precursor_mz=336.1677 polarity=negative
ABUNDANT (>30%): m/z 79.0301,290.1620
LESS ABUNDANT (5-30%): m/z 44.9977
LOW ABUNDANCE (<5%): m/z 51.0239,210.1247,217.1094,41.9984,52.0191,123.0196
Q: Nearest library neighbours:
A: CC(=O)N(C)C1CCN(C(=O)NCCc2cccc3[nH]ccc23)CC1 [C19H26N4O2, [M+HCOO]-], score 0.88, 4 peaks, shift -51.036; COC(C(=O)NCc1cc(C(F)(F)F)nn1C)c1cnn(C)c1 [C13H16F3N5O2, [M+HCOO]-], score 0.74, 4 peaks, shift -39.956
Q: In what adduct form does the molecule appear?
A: [M+HCOO]-
Q: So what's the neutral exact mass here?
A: 291.1695
Q: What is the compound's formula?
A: C14H21N5O2
Q: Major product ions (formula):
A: 290.1620 C14H20N5O2-; 79.0301 C4H3N2-; 51.0239 C4H3-
Q: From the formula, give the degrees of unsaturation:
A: 7
Q: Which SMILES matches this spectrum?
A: CN(C)C(=O)CN1CCC(NC(=O)c2ccnnc2)CC1
Q: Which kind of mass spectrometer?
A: Orbitrap ID-X, MSn scans merged into one pseudo-MS2
Q: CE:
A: stepped or merged NCE 15/20/40/60
